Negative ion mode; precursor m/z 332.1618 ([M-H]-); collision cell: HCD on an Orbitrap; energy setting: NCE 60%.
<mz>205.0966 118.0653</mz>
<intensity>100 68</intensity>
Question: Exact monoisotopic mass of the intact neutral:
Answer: 333.1689
Question: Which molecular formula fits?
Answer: C17H23N3O4
Question: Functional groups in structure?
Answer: methoxy, urea, carbamate, benzene ring
Question: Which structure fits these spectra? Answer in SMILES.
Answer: COC(=O)N1CCc2ccc(NC(=O)NC3CCOCC3)cc2C1
